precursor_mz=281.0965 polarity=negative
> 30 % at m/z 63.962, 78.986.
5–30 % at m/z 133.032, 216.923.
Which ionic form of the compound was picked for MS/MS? [M-H]-. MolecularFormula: C13H18N2O3S. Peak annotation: 78.986 CH3O2S-; 63.962 O2S-. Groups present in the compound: amide; sulfone; pyridine. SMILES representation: C1CCC1(C(=O)NC(C)c1cccnc1)S(C)(=O)=O. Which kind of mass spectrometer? Orbitrap ID-X. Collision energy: 60% (normalized).
